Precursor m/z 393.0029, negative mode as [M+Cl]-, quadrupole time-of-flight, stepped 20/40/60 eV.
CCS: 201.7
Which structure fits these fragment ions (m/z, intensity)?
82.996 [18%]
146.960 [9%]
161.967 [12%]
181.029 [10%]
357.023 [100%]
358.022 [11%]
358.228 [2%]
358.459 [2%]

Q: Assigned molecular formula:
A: C13H15ClN4O2S2
Q: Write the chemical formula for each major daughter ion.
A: 357.023 C13H14ClN4O2S2-, 82.996 C4H3S-
Q: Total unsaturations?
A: 8
Q: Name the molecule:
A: N-[1-(5-chloropyrimidin-2-yl)piperidin-4-yl]thiophene-2-sulfonamide
Q: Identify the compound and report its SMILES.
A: O=S(=O)(NC1CCN(c2ncc(Cl)cn2)CC1)c1cccs1
